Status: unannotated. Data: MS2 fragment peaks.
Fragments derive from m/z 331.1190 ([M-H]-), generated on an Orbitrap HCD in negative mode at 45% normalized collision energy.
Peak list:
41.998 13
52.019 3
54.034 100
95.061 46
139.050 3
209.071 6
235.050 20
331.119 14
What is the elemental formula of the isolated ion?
C19H15N4O2-
What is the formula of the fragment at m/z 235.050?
C14H7N2O2-
Name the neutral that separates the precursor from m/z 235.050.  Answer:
C5H8N2
Characteristic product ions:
41.998 = cyanate
Molecular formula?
C19H16N4O2
DBE:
14
Substructures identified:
amide, benzene ring, pyrazole
Molecular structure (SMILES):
Cc1cc(C(=O)Nc2cccc(-c3nc4ccccc4o3)c2)n(C)n1
